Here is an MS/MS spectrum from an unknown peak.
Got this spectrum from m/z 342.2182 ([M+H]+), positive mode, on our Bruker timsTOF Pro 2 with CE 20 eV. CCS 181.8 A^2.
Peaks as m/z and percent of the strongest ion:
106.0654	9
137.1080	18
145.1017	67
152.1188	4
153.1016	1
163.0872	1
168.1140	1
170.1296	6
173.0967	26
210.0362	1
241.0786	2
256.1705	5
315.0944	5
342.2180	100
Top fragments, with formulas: 173.0967 C12H13O+, 145.1017 C11H13+, 137.1080 C8H13N2+
Elemental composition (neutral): C20H27N3O2
Candidate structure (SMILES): Cc1cc(C)cc(C2(C(=O)N3CCCC(N4CCNC4=O)C3)CC2)c1
